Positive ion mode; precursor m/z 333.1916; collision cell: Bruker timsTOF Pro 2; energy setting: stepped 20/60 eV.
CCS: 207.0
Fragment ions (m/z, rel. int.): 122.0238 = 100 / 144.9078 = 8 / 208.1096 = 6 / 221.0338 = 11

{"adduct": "[M+H]+", "precursor_ion": "C17H25N4O3+", "formula": "C17H24N4O3", "smiles": "O=C(NC1CCCCC1)N1CCN(C(=O)c2ccc(O)nc2)CC1"}
